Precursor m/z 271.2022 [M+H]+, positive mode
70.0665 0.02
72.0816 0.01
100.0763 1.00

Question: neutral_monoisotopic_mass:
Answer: 270.1943
Question: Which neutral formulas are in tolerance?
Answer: C14H26N2O3 (+2.1 ppm), C12H23FN6 (-7.0 ppm), C7H23FN8O2 (+7.9 ppm); 4 CHNOPSFCl formulas within 10 ppm
Question: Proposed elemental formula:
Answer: C14H26N2O3
Question: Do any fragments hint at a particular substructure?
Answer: 100.0763 = methylene-morpholinium
Question: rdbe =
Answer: 3
Question: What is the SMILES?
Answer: CC(C)C1OCCC1CNC(=O)CN1CCOCC1
Question: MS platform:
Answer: Bruker timsTOF Pro 2
Question: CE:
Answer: 40 eV
Question: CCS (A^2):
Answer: 169.1
